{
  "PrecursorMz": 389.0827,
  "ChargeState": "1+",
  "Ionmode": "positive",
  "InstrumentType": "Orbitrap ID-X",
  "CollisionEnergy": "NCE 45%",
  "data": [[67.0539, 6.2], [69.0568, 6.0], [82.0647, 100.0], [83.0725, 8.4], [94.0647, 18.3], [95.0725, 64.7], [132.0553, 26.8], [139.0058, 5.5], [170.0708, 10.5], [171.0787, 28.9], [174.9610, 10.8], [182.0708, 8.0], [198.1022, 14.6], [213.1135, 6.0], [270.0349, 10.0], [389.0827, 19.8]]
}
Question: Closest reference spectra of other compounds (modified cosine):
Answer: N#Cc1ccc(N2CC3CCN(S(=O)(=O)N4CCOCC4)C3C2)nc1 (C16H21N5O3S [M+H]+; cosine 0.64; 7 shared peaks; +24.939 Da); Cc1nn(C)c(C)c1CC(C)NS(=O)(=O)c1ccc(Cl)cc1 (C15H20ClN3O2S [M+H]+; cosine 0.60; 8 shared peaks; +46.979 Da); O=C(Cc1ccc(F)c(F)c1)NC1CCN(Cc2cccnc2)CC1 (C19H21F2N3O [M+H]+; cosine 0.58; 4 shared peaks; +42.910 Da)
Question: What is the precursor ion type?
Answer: [M+H]+
Question: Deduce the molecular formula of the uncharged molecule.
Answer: C18H17ClN4O2S
Question: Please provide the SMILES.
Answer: N#Cc1ccc(N2CC3CCN(S(=O)(=O)c4ccccc4Cl)C3C2)nc1
Question: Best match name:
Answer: 6-[1-(2-chlorobenzenesulfonyl)-octahydropyrrolo[2,3-c]pyrrol-5-yl]pyridine-3-carbonitrile
